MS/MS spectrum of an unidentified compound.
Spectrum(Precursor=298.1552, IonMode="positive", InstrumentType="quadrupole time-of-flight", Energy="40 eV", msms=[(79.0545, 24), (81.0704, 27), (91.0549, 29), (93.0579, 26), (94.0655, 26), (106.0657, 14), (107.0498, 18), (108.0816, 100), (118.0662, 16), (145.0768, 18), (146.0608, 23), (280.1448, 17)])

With [M+H-H2O]+ as the ion type, we get M = 298.1552 + 17.0033 = 315.1585.
10 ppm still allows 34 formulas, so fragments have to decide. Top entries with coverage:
C17H21N3O3 +0.6 ppm, 100%
C14H22FN3O4 -3.0 ppm, 100%
C11H22N7O2P +3.9 ppm, 100%
Rather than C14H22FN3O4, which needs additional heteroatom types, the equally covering C17H21N3O3 is selected (+0.6 ppm, RDBE 9).
Annotated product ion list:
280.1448 C17H18N3O+, loss of water (H2O)
146.0608 C9H8NO+, loss of C8H12N2O
145.0768 C9H9N2+, loss of C8H11NO2
108.0816 C7H10N+, loss of C10H10N2O2
94.0655 C6H8N+, loss of C11H12N2O2
93.0579 C6H7N+, loss of C11H13N2O2
91.0549 C7H7+, loss of C10H13N3O2
81.0704 C6H9+, loss of C11H11N3O2
79.0545 C6H7+, loss of C11H13N3O2
These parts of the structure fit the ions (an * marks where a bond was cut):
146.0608 *CC(=O)Nc1ccc(C)cc1
108.0816 *Nc1ccc(C)cc1
94.0655 *Nc1ccc(*)cc1
93.0579 *Nc1ccc(*)cc1
The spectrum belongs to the C17H21N3O3 compound Cc1ccc(NC(=O)Cc2noc(CC3(O)CCCC3)n2)cc1.
